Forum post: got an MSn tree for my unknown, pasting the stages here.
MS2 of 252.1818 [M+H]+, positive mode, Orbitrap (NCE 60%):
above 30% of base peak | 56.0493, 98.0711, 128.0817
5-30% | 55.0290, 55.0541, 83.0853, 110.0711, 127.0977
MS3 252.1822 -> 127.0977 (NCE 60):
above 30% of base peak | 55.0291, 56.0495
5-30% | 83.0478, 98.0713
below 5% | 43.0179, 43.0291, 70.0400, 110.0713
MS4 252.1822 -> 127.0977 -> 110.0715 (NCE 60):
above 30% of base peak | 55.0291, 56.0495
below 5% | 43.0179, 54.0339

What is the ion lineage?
C12H22N5O+ -(C7H11NO)-> C5H11N4+ -(H3N)-> C5H8N3+
- Deduce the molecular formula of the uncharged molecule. C12H21N5O
- Deduced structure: CCc1n[nH]c(CNC(=O)NC2(C)CCCC2)n1
